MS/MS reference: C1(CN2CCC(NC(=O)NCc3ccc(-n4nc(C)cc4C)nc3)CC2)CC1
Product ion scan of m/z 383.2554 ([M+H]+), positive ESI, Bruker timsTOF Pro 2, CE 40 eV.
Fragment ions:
LARGE (above 30% of base peak):
229.1094; 138.1285; 186.1034
MEDIUM (5-30%):
84.0821; 181.1343; 283.1551; 155.1548; 203.1303
Ion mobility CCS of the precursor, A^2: 192.6
